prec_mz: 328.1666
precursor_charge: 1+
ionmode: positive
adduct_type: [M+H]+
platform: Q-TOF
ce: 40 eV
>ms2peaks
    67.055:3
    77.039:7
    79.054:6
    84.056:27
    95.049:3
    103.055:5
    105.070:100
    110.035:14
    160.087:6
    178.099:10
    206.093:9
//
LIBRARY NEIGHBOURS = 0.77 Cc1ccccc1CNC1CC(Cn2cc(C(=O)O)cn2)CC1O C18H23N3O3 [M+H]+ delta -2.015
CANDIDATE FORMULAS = C15H22FN3O4 (-0.3 ppm), C9H23FN7O3P (+2.8 ppm), C18H21N3O3 (+3.2 ppm), C12H22N7O2P (+6.3 ppm); 35 CHNOPSFCl formulas within 10 ppm
FORMULA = C18H21N3O3
FRAGMENTS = 206.093 C10H12N3O2+; 178.099 C9H12N3O+; 160.087 C9H10N3+; 110.035 C4H4N3O+; 105.070 C8H9+; 84.056 C3H6N3+; 79.054 C6H7+; 77.039 C6H5+
RDBE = 10
SMILES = c1ccc(C(C)n2ccc(NC(=O)C3(C(=O)O)CCCC3)n2)cc1
